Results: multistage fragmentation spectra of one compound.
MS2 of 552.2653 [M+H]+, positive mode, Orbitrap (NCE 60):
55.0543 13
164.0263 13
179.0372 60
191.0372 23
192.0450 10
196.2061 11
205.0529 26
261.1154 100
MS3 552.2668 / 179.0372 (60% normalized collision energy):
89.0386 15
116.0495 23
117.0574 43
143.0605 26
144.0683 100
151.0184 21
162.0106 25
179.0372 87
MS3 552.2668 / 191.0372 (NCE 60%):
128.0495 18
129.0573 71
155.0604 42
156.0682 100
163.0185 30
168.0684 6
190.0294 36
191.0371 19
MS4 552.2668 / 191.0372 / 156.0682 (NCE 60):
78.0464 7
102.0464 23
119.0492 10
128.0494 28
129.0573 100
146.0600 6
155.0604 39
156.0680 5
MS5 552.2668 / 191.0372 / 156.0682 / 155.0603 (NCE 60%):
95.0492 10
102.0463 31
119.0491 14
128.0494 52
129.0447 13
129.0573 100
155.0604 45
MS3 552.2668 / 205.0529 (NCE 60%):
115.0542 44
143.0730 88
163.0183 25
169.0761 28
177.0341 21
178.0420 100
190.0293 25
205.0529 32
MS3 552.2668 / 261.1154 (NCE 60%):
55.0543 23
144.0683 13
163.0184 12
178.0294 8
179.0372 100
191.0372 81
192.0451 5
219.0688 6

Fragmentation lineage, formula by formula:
C31H40Cl2N5+, minus C22H32ClN3 gives C9H8ClN2+
C31H40Cl2N5+, minus C21H32ClN3 gives C10H8ClN2+, minus Cl gives C10H8N2+, minus H gives C10H7N2+
C31H40Cl2N5+, minus C20H30ClN3 gives C11H10ClN2+
C31H40Cl2N5+, minus C16H22ClN3 gives C15H18ClN2+
Give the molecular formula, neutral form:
C31H39Cl2N5
SMILES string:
CN(CCCCCCNc1ccnc2cc(Cl)ccc12)CCCCCCNc1ccnc2cc(Cl)ccc12
